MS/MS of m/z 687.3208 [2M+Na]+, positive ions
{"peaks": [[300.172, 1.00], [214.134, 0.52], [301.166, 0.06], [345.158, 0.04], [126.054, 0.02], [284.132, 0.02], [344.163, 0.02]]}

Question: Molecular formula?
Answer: C17H21FN4O2
Question: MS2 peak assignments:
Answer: 301.166 C16H21N4O2+
Question: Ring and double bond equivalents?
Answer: 9
Question: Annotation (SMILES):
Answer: OCCOc1cncc(N2CCN(Cc3cccc(F)c3)CC2)n1
Question: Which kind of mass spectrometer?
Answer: Bruker timsTOF Pro 2
Question: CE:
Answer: 60 eV
Question: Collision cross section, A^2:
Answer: 254.5
